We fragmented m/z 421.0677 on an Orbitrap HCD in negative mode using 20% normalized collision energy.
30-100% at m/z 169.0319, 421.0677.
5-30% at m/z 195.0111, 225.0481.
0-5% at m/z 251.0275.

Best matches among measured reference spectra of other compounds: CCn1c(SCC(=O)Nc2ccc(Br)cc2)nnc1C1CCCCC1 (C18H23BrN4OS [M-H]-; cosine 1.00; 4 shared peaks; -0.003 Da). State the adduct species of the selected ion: [M-H]-. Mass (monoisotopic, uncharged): 422.0759. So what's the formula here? C22H18N2O3S2. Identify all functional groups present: amide; sulfone; benzene ring; thiazole. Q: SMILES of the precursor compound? Cc1ccc(S(=O)(=O)CC(=O)Nc2nc(-c3ccc4ccccc4c3)cs2)cc1.
